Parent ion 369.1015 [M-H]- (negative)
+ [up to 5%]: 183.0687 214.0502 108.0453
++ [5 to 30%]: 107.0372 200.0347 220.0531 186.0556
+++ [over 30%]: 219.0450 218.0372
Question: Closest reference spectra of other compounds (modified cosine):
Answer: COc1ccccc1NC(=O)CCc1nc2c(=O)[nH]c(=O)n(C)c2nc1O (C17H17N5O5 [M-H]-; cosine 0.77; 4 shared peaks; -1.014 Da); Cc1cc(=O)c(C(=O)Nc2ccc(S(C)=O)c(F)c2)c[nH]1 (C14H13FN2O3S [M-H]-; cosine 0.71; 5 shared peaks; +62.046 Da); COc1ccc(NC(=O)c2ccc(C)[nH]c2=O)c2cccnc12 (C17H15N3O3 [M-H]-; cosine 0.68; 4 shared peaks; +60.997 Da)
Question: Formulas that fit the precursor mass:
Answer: C11H21F3O10 (+0.3 ppm), C20H19ClN2O3 (+1.0 ppm), C19H19N2O4P (+1.4 ppm), C18H18N4O3S (-3.2 ppm), C19H24Cl2O3 (-4.0 ppm); 62 CHNOPSFCl formulas within 5 ppm
Question: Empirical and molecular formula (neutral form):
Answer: C20H19ClN2O3
Question: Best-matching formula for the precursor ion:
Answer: C20H18ClN2O3-
Question: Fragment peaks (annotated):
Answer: 220.0531 C12H11ClNO-, 218.0372 C12H9ClNO-, 186.0556 C11H8NO2-
Question: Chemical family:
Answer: Benzene and substituted derivatives / Anilides
Question: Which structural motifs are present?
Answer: amide; ketone; methoxy; aniline nitrogen; benzene ring; aryl chloride
Question: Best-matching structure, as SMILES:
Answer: COc1ccc(NC(=O)c2ccc(NC3=C(C)C(=O)CC3)c(Cl)c2)cc1
Question: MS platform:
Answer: Orbitrap ID-X
Question: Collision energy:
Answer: NCE 60
